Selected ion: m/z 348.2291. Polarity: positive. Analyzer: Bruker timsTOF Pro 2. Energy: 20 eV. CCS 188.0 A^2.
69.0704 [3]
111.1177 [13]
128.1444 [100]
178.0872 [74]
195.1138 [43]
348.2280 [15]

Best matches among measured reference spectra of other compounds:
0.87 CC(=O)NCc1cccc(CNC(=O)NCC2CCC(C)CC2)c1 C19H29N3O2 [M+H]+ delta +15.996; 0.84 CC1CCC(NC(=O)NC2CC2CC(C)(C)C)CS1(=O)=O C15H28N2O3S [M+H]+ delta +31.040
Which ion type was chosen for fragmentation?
[M+H]+
MolecularFormula:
C19H29N3O3
How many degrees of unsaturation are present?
7
Q: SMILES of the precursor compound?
COCC(=O)Nc1cccc(CNC(=O)NCC2CCC(C)CC2)c1
Library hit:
2-methoxy-N-{3-[({[(4-methylcyclohexyl)methyl]carbamoyl}amino)methyl]phenyl}acetamide
